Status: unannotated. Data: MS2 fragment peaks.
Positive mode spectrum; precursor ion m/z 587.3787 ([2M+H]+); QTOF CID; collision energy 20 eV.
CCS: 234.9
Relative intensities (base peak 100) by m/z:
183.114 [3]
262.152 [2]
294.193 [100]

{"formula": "C14H23N5O2", "smiles": "CC(NC(=O)c1cn(C2CCNCC2)nn1)C1CCCO1"}
